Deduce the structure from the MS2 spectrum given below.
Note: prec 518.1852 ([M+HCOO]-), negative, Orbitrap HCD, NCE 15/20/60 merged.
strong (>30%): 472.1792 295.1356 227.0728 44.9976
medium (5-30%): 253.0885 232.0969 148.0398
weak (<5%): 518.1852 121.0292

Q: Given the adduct [M+HCOO]-, what is the neutral mass? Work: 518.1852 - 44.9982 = 473.1870 Da.
Elemental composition C26H24FN5O3 (+1.4 ppm, RDBE 17), picked from 110 formulas within 5 ppm.
Can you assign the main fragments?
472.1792 C26H23FN5O3-, loss of formic acid from the adduct (CH2O2)
232.0969 C13H14NO3-, loss of C14H11FN4O2
148.0398 C8H6NO2-, loss of C19H19FN4O3
44.9976 CHO2-, loss of C26H24FN5O3
Pieces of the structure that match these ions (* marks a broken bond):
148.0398 *NCc1ccc2c(c1)OCO2
Compound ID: N-[(2H-1,3-BENZODIOXOL-5-YL)METHYL]-1-[2-(4-FLUOROPHENYL)PYRAZOLO[1,5-A]PYRAZIN-4-YL]PIPERIDINE-3-CARBOXAMIDE; molecular formula C26H24FN5O3; SMILES O=C(NCc1ccc2c(c1)OCO2)C1CCCN(c2nccn3nc(-c4ccc(F)cc4)cc23)C1
